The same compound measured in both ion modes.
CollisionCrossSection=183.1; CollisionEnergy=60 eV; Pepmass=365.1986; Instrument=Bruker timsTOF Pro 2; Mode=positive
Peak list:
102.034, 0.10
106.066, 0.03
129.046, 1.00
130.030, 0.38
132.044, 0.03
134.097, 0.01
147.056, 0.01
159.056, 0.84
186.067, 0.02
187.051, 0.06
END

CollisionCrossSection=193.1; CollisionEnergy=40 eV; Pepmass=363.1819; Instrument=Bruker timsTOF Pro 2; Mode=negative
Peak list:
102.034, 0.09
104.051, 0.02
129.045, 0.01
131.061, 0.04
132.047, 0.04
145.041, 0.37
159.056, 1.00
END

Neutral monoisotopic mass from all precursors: 364.1913 from 365.1986 as [M+H]+, 364.1892 from 363.1819 as [M-H]-.
1. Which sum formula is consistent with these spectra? C21H24N4O2
2. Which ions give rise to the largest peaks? from the [M+H]+ precursor, 187.051 C10H7N2O2+; 159.056 C9H7N2O+; 130.030 C8H4NO+; 129.046 C8H5N2+; 102.034 C7H4N+
3. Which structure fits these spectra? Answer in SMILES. c1ccc2ncn(CC(=O)NCCCN(CC)c3ccccc3)c(=O)c2c1
